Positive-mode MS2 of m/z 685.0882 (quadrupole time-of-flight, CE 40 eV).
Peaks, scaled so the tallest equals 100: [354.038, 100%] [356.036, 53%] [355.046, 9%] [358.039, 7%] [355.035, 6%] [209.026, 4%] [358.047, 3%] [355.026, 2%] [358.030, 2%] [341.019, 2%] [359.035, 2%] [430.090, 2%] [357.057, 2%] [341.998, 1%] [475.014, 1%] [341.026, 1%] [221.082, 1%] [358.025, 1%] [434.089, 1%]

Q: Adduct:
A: [2M+Na]+
Q: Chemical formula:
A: C13H15Cl2N3O3
